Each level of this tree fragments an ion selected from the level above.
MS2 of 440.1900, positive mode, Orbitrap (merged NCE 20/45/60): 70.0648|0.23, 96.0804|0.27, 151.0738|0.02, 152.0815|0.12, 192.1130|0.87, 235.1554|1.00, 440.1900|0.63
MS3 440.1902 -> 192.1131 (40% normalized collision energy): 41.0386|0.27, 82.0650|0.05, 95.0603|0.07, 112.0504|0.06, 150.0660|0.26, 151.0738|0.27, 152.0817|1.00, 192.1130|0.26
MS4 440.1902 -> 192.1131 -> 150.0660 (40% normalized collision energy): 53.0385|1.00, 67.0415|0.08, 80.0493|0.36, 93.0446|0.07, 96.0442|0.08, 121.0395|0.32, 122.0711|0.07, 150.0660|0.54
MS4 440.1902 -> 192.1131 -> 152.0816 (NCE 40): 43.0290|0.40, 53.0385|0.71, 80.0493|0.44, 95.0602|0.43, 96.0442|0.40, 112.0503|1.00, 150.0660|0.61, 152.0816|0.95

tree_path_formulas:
C20H25F3N5O3+ -(C10H11F3N2O2)-> C10H14N3O+ -(C3H6)-> C7H8N3O+
C20H25F3N5O3+ -(C10H11F3N2O2)-> C10H14N3O+ -(C3H4)-> C7H10N3O+
Precursor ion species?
[M+H]+
Molecular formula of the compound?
C20H24F3N5O3
Top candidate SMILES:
Cn1nc(C2CCN(CC(=O)Nc3ccc(OC(F)(F)F)cc3)CC2)n(C2CC2)c1=O
